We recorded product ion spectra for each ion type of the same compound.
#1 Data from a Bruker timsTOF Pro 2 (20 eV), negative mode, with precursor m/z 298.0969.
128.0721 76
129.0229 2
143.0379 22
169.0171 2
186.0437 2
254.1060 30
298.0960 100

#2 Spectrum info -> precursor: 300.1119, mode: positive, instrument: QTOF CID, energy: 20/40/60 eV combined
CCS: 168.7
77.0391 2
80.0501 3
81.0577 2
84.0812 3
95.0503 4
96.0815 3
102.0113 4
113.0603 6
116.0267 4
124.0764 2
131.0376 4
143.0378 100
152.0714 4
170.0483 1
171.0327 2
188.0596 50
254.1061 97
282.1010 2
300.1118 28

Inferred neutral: 299.1042 from 298.0969 as [M-H]-; 299.1046 from 300.1119 as [M+H]+
formula	C13H18ClN3O3
fragments	from the [M-H]- precursor, 254.1060 C12H17ClN3O-; 143.0379 C6H8ClN2-; 128.0721 C6H10NO2-
smiles	Cc1nn(CC(=O)NC(C)(C(=O)O)C2CC2)c(C)c1Cl
